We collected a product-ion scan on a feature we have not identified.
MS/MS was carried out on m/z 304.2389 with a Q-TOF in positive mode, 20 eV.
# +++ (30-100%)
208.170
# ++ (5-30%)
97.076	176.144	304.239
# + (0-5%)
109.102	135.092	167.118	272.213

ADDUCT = [M+H]+
FORMULA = C18H29N3O
GROUPS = methoxy, tertiary amine, pyrrolidine, imidazole
SMILES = [nH]1c(C2CC(OC)CN2CCC2=CCCCC2)nc(C)c1C
